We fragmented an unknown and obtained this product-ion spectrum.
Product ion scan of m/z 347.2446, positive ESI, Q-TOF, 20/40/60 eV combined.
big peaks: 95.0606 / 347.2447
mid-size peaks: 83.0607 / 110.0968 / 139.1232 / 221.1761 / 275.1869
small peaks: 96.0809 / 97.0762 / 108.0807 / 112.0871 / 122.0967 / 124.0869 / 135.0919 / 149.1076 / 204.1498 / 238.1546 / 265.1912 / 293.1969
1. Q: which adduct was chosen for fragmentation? [M+H]+
2. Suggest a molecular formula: C19H30N4O2
3. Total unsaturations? 7
4. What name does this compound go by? N-{6-azaspiro[2.5]octan-1-yl}-3-(cyclopropylmethoxy)-N-[(1-methyl-1H-imidazol-2-yl)methyl]propanamide
5. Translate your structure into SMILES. Cn1ccnc1CN(C(=O)CCOCC1CC1)C1CC12CCNCC2
